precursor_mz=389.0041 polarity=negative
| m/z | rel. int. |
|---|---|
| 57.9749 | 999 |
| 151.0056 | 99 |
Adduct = [M-H]-
Formula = C17H12Cl2N4OS
Smiles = O=C1CN2NC(=S)N(c3ccc(Cl)cc3)C2=CN1c1ccc(Cl)cc1
Instrument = Orbitrap ID-X
Collision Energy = NCE 60%
